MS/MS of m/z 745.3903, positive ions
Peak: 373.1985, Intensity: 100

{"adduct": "[2M+H]+", "neutral_mass": "372.1910", "formula": "C18H24N6O3", "instrument": "Bruker timsTOF Pro 2", "collision_energy": "20 eV", "ccs": "272.7"}
